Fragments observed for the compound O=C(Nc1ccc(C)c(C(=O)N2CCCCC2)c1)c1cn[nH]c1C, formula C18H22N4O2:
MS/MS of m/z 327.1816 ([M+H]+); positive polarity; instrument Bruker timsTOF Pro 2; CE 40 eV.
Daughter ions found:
242.0930:793 219.1499:38 214.0980:650 186.1037:31 134.0608:95 132.0449:38 112.0764:161 109.0403:999 107.0495:46 106.0658:87 79.0552:29 69.0710:61
